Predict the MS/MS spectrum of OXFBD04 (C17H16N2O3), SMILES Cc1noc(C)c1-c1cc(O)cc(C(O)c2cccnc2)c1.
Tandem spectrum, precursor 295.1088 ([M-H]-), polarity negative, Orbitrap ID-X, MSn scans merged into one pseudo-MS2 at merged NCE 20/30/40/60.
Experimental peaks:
# TALL (over 30%)
145.053 [C9H7NO-], 146.061 [C9H8NO-], 187.064 [C11H9NO2-], 188.072 [C11H10NO2-], 235.087 [C15H11N2O-], 295.108 [C17H15N2O3-]
# MEDIUM (5 to 30%)
131.038, 144.045 [C9H6NO-], 172.040 [C10H6NO2-], 173.048 [C10H7NO2-], 207.092, 219.056 [C14H7N2O-], 220.064 [C14H8N2O-], 233.071 [C15H9N2O-], 234.079 [C15H10N2O-], 249.103 [C16H13N2O-], 252.090 [C15H12N2O2-], 277.097 [C17H13N2O2-]
# SHORT (up to 5%)
216.066 [C12H10NO3-], 253.098 [C15H13N2O2-]
